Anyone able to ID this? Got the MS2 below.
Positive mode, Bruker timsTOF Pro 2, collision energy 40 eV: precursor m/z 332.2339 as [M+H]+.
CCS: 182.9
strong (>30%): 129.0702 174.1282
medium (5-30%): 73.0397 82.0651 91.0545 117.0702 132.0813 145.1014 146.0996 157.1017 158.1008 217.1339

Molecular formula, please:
C19H29N3O2
Substructure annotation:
primary amine; urea; benzene ring; piperidine
2D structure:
CC1(C)OCCC1NC(=O)N1CCC(CN)(c2ccccc2)CC1
